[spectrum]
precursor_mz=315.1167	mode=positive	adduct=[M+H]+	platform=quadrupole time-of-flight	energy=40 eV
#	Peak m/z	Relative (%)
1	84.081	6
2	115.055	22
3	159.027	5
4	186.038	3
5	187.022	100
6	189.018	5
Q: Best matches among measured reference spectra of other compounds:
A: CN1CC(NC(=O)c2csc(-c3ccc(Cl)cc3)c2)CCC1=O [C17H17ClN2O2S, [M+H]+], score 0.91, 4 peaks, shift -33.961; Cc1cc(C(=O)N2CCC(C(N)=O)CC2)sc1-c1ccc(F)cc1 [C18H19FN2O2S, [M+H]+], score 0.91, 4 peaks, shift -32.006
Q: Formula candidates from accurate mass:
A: C17H18N2O2S (+1.7 ppm), C15H20FO4P (+3.5 ppm), C10H21ClFN4O2P (+6.2 ppm), C12H24FO4PS (-7.2 ppm), C13H24ClFO3S (-7.8 ppm); 53 CHNOPSFCl formulas within 10 ppm
Q: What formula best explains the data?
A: C17H18N2O2S
Q: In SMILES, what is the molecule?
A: O=C(NC1CCCCNC1=O)c1cc(-c2ccccc2)cs1
